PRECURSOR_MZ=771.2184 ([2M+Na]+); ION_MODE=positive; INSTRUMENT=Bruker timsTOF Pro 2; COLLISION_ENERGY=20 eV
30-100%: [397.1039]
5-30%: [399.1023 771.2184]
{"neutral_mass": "374.1146", "formula": "C18H19ClN4O3"}
